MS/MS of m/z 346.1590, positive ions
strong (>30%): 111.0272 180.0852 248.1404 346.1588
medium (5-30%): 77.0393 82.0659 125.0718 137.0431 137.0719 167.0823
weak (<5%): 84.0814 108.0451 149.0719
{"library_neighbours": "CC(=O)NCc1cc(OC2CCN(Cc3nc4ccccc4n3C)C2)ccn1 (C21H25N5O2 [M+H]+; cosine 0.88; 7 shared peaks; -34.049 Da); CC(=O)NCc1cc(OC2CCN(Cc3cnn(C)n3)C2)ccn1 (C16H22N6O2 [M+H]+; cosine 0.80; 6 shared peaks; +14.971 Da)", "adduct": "[M+H]+", "neutral_mass": "345.1511", "formula": "C18H23N3O2S", "fragments": "248.1404 C13H18N3O2+, 180.0852 C10H14NS+, 111.0272 C6H7S+", "groups": "amide; tertiary amine; pyridine; pyrrolidine; thiophene", "smiles": "CC(=O)NCc1cc(OC2CCN(CCc3cccs3)C2)ccn1", "instrument": "Bruker timsTOF Pro 2", "collision_energy": "stepped 20/40/60 eV", "ccs": "178.9"}
